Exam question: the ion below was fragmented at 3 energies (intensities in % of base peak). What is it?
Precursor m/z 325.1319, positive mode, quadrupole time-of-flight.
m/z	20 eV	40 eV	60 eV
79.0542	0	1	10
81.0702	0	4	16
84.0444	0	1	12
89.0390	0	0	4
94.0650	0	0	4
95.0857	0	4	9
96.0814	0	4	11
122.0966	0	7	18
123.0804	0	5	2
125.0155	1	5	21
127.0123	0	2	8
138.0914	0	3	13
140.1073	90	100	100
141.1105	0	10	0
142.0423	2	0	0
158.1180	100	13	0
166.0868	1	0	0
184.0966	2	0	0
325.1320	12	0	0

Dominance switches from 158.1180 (C8H16NO2+) to 140.1073 (C8H14NO+) across the collision energy range.
Precursor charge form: [M+H]+. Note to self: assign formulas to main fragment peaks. 158.1180 C8H16NO2+, 140.1073 C8H14NO+, 138.0914 C8H12NO+, 125.0155 C7H6Cl+, 122.0966 C8H12N+, 96.0814 C6H10N+, 84.0444 C4H6NO+, 81.0702 C6H9+. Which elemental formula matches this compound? C16H21ClN2O3. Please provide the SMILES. Clc1cccc(CNC(=O)N2CCCCC2CCC(=O)O)c1.
